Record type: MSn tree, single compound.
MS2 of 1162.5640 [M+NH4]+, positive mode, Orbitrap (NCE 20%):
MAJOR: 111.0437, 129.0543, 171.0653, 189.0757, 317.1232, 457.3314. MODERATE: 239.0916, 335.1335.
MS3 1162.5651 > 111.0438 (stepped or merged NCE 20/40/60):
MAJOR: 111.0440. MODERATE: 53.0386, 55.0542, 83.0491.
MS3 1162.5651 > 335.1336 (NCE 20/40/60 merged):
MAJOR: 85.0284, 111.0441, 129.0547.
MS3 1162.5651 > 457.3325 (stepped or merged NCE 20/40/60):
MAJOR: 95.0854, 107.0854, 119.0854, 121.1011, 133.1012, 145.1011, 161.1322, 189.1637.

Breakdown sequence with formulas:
C55H88NO25+ -(C49H81NO23)-> C6H7O2+
C55H88NO25+ -(C41H65NO16)-> C14H23O9+
1. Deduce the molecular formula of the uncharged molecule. C55H84O25
2. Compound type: Lipids and lipid-like molecules > Prenol lipids > Terpene glycosides
3. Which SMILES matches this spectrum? CC(=O)OC1C(C)OC(OC(=O)C23CCC(C)(C)CC2C2=CCC4C5(C)CC(O)C(OC6OC(C(=O)O)C(O)C(O)C6O)C(C)(C(=O)O)C5CCC4(C)C2(C)CC3)C(OC2OC(C)C(O)C(O)C2O)C1OC1OCC(O)(CO)C1O
